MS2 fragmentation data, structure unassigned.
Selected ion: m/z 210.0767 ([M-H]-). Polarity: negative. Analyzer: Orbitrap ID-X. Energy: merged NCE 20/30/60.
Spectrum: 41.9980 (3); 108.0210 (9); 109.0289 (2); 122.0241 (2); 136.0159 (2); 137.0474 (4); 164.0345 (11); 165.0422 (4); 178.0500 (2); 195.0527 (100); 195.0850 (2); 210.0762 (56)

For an [M-H]- ion, the uncharged species has mass 210.0767 + 1.0073 = 211.0840 Da.
Candidates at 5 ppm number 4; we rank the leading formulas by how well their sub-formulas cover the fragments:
C10H13NO4 -2.3 ppm, 99%
C8H15F2NOS -1.3 ppm, 87%
C5H14ClN5O2 +1.8 ppm, 2%
C11H14FNS +4.2 ppm, 0%
Note: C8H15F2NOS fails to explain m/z 108.0210, but C10H13NO4 accounts for it as C6H4O2-.
Fragment-based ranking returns C10H13NO4; error = -2.3 ppm, RDBE = 5.
Can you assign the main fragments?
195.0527 C9H9NO4-, loss of a methyl radical (CH3)
165.0422 C8H7NO3-, loss of C2H5O
164.0345 C8H6NO3-, loss of C2H6O
137.0474 C7H7NO2-, loss of C3H5O2
108.0210 C6H4O2-, loss of C4H8NO2
41.9980 CNO-, loss of C9H12O3; cyanate
Structural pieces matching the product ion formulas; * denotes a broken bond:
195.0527 *Oc1cc(C(=O)NCCO)ccc1O
165.0422 *NC(=O)c1ccc(O)c(OC)c1
164.0345 *NC(=O)c1ccc(O)c(OC)c1
137.0474 *NC(=O)c1ccc(O)c(*)c1
Likely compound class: Benzenoids / Phenols
Identified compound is Bryonamide B; C10H13NO4; COc1cc(C(=O)NCCO)ccc1O
